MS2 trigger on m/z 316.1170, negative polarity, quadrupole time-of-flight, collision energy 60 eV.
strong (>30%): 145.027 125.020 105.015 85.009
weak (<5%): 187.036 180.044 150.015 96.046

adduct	[M-H]-
formula	C15H18F3NO3
name	3-(difluoromethyl)-4-fluoro-N-[4-(2-hydroxyethyl)oxan-4-yl]benzamide
smiles	O=C(NC1(CCO)CCOCC1)c1ccc(F)c(C(F)F)c1
